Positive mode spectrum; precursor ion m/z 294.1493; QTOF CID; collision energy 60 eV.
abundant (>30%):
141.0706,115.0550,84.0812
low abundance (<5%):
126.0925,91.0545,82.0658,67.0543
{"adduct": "[M+H-NH3]+", "candidate_formulas": "C19H22N2O2 (+1.4 ppm), C16H23FN2O3 (-2.3 ppm), C13H27ClN2O4 (+8.5 ppm), C12H27N2O5P (+9.1 ppm); 25 CHNOPSFCl formulas within 10 ppm", "formula": "C19H22N2O2", "fragments": "141.0706 C11H9+; 126.0925 C7H12NO+; 84.0812 C5H10N+", "diagnostic_ions": "84.0812 = tetrahydropyridinium (piperidine type)", "rdbe": "10", "groups": "amide, benzene ring, piperidine", "smiles": "NC(=O)CC1CCCCN1C(=O)Cc1cccc2ccccc12", "name": "2-{1-[2-(naphthalen-1-yl)acetyl]piperidin-2-yl}acetamide"}
